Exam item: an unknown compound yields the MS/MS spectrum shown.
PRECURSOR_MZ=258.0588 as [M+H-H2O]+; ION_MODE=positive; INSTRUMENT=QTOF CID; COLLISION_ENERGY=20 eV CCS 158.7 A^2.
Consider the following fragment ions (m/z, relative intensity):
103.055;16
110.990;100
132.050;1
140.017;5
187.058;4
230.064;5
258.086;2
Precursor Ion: C14H12NO2S+
Fragments: 230.064 C13H12NOS+; 110.990 C5H3OS+; 103.055 C8H7+
Neutral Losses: CO (carbon monoxide) to 230.064
Formula: C14H13NO3S
Rdbe: 9
Smiles: O=C(NCC(C(=O)O)c1ccccc1)c1cccs1
Name: 2-phenyl-3-[(thiophen-2-yl)formamido]propanoic acid
